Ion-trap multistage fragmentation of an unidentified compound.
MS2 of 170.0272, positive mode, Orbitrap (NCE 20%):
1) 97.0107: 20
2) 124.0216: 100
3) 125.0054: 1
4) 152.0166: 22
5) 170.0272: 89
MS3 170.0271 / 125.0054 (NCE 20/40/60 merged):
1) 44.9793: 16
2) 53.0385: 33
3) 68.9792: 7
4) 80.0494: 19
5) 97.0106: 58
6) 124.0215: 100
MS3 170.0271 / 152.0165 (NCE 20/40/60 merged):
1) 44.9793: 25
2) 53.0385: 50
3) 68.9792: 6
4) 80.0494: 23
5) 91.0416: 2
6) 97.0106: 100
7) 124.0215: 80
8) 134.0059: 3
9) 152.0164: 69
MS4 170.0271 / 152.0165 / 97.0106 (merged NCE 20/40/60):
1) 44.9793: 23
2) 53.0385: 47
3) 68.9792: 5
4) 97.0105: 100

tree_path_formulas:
C7H8NO2S+, minus CH3NO gives C6H5OS+
C7H8NO2S+, minus H2O gives C7H6NOS+, minus C2HNO gives C5H5S+
1. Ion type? [M+H]+
2. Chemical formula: C7H7NO2S
3. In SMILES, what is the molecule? O=C(O)c1ncsc1C1CC1
